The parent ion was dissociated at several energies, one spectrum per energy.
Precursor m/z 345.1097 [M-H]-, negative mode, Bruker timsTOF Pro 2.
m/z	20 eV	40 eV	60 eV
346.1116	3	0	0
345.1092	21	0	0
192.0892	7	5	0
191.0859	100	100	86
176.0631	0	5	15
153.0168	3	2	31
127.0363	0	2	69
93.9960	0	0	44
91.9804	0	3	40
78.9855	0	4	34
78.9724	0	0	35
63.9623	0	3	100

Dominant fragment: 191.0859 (C7H15N2O2S-) at low energy, 63.9623 (O2S-) at high energy.
fragments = 191.0859 C7H15N2O2S-, 153.0168 C8H3F2O-, 127.0363 C7H5F2-, 93.9960 CH4NO2S-, 91.9804 CH2NO2S-, 78.9855 CH3O2S-, 78.9724 HNO2S-, 63.9623 O2S-
formula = C15H20F2N2O3S
smiles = CS(=O)(=O)NCC1CCCN(C(=O)Cc2c(F)cccc2F)C1
name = N-({1-[2-(2,6-difluorophenyl)acetyl]piperidin-3-yl}methyl)methanesulfonamide
